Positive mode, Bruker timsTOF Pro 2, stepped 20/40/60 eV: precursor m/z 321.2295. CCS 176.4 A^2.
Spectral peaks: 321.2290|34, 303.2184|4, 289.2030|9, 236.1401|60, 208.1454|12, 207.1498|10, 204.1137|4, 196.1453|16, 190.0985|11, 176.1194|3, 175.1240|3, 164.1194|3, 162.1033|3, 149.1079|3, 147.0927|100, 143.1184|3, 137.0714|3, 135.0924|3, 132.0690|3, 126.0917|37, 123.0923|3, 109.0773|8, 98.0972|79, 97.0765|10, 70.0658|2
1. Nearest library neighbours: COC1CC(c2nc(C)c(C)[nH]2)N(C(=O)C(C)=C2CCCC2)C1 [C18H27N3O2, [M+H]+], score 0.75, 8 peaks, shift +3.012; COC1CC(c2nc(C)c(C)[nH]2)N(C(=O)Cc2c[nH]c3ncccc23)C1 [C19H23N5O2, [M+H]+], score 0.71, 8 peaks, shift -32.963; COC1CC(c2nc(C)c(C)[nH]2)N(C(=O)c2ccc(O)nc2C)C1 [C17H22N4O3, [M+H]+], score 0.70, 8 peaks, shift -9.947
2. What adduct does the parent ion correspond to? [M+H]+
3. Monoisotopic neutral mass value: 320.2212
4. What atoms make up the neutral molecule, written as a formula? C17H28N4O2
5. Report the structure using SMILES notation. CCN(CC(=O)N1CC(OC)CC1c1nc(C)c(C)[nH]1)C1CC1
6. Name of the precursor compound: 2-[cyclopropyl(ethyl)amino]-1-[(2S,4R)-2-(4,5-dimethyl-1H-imidazol-2-yl)-4-methoxypyrrolidin-1-yl]ethan-1-one
